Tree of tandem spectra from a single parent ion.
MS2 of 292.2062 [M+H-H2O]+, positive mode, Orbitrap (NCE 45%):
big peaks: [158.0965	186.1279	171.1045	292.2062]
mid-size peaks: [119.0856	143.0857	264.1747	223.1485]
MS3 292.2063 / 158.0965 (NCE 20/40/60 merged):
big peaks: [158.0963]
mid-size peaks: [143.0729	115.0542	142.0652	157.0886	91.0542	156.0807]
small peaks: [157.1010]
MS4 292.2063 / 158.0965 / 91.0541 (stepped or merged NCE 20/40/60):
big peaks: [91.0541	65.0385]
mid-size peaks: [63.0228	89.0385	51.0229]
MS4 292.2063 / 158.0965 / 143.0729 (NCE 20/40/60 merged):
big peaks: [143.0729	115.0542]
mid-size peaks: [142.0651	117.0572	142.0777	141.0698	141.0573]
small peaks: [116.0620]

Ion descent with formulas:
C21H26N+, minus C10H14 gives C11H12N+, minus C4H5N gives C7H7+
C21H26N+, minus C10H14 gives C11H12N+, minus CH3 gives C10H9N+
Molecular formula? C21H27NO. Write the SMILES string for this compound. Cc1cc(C)cc(C(O)(c2cc(C)cc(C)c2)C2CCCN2)c1.
